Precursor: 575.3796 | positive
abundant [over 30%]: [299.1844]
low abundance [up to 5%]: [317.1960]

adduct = [2M+Na]+
formula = C15H24N4O
fragments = 299.1844 C15H24N4NaO+
rdbe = 6
instrument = Bruker timsTOF Pro 2
collision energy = 40 eV
ccs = 244.7
